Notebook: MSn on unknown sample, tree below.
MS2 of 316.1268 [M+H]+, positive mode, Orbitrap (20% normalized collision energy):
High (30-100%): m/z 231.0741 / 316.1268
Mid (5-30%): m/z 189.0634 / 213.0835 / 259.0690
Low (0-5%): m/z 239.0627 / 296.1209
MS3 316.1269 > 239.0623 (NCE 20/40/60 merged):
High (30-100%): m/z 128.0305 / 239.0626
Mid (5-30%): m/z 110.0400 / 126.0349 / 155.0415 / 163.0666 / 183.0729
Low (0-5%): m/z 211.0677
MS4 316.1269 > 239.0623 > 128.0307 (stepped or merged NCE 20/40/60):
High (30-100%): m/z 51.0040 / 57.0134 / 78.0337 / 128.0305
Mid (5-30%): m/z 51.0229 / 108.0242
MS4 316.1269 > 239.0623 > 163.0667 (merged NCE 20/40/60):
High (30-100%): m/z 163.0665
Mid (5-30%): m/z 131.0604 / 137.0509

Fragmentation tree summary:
C14H17F3N3O2+ -(C3H8FN)-> C11H9F2N2O2+ -(C5H5NO2)-> C6H4F2N+
C14H17F3N3O2+ -(C3H8FN)-> C11H9F2N2O2+ -(C2HFO2)-> C9H8FN2+
1. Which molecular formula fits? C14H16F3N3O2
2. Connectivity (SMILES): O=C(NC1CC1)C1CN(c2ncccc2C(F)(F)F)CCO1
3. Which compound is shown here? N-cyclopropyl-4-[3-(trifluoromethyl)pyridin-2-yl]morpholine-2-carboxamide
